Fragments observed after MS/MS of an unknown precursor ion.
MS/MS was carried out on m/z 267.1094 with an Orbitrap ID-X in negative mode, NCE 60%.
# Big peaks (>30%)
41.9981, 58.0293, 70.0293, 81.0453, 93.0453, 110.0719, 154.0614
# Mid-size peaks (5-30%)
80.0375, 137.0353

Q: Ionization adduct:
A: [M-H]-
Q: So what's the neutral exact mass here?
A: 268.1172
Q: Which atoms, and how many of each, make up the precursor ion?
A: C11H15N4O4-
Q: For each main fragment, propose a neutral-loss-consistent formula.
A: 154.0614 C6H8N3O2-; 137.0353 C6H5N2O2-; 110.0719 C5H8N3-; 93.0453 C5H5N2-; 81.0453 C4H5N2-; 70.0293 C3H4NO-; 58.0293 C2H4NO-; 41.9981 CNO-
Q: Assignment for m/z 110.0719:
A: C5H8N3-
Q: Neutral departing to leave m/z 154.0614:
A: C5H7NO2
Q: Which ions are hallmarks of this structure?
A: 41.9981 = cyanate
Q: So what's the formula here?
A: C11H16N4O4
Q: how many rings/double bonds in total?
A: 6
Q: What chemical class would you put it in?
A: Hybrid peptides
Q: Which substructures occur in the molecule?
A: carboxylic acid; amide; imidazole
Q: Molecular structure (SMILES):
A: CC(=O)NCCC(=O)NC(Cc1cnc[nH]1)C(=O)O
Q: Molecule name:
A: Acetylcarnosine
